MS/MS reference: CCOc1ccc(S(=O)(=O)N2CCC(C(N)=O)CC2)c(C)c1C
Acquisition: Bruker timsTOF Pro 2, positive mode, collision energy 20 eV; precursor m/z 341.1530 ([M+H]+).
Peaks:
| M/Z | norm. int. |
| :-: | :-: |
| 213.058 | 1000 |
| 296.132 | 696 |
| 324.127 | 684 |
| 341.153 | 353 |
| 191.049 | 253 |
| 149.097 | 171 |
| 111.092 | 132 |
| 165.091 | 85 |
| 121.102 | 63 |
| 215.057 | 61 |
| 326.127 | 53 |
| 298.129 | 52 |
| 163.054 | 45 |
| 82.065 | 42 |
| 242.085 | 25 |
Collision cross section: 177.9
